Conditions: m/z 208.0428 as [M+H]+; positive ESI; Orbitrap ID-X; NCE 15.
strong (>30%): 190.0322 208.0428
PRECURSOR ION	C10H10NO2S+
FRAGMENTS	190.0322 C10H8NOS+
FORMULA	C10H9NO2S
RDBE	7
GROUPS	carboxylic acid; benzene ring; thiazole
SMILES	O=C(O)CCc1nc2ccccc2s1
NAME	3-(1,3-benzothiazol-2-yl)propanoic acid
